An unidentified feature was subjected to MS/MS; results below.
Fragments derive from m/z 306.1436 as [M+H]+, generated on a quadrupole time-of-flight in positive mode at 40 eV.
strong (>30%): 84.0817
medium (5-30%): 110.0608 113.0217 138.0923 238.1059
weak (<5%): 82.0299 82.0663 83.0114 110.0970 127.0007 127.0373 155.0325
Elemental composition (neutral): C13H18F3N3O2
Which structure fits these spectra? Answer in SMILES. O=C(CCOCC(F)(F)F)N1CCCC(n2ccnc2)C1
